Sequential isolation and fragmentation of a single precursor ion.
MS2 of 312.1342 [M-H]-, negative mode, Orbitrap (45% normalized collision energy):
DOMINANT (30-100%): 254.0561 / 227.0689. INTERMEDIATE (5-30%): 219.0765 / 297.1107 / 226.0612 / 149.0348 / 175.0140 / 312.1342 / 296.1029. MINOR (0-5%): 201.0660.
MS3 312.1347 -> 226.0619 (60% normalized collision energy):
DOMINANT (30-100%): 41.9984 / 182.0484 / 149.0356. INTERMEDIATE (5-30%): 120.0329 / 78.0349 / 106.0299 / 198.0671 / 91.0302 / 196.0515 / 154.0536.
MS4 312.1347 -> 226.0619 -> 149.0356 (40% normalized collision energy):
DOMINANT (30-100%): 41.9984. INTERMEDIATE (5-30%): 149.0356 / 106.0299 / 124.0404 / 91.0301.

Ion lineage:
C17H18N3O3- -(C5H10O)-> C12H8N3O2-
Formula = C17H19N3O3
Smiles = COc1cc(NC(=O)c2cccnc2)ccc1NC(=O)C(C)C
Name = N-[4-(isobutyrylamino)-3-methoxyphenyl]nicotinamide
